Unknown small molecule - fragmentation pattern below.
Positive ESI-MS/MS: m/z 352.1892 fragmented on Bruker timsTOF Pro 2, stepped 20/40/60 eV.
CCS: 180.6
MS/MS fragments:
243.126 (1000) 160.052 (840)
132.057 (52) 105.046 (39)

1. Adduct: [M+H]+
2. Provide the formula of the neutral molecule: C18H21N7O
3. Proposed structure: Cc1ccn2ncc(C(=O)N3CCCC3Cn3cc(C4CC4)nn3)c2n1
